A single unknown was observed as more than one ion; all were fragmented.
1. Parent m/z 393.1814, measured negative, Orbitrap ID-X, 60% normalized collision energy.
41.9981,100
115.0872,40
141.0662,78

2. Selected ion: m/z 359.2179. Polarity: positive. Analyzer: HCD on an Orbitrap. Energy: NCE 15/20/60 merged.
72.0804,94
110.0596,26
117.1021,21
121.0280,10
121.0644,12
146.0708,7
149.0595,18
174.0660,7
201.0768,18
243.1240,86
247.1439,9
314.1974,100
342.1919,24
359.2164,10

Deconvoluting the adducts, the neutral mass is 358.2120 from 393.1814 as [M+Cl]-, 358.2106 from 359.2179 as [M+H]+.
1. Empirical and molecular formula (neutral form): C18H26N6O2
2. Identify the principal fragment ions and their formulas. from the [M+H]+ precursor, 342.1919 C18H24N5O2+, 314.1974 C17H24N5O+, 243.1240 C13H15N4O+, 110.0596 C6H8NO+, 72.0804 C4H10N+
3. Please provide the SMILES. CCCc1c(NC(=O)NC(CCC)C(N)=O)cnn1-c1cc(C)ccn1
